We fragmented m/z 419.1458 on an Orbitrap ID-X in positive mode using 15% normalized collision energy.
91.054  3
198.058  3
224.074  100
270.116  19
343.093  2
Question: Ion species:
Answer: [M+H]+
Question: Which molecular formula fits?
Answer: C21H26N2O3S2
Question: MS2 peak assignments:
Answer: 270.116 C13H20NO3S+, 224.074 C11H14NO2S+, 91.054 C7H7+
Question: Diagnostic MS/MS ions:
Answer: 91.054 = benzyl/tropylium
Question: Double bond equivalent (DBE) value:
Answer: 10
Question: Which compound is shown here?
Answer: ethyl 2-(benzylcarbamothioylamino)-5-ethyl-5-methyl-4,7-dihydrothieno[2,3-c]pyran-3-carboxylate
Question: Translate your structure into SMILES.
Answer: CCOC(=O)c1c(NC(=S)NCc2ccccc2)sc2c1CC(C)(CC)OC2
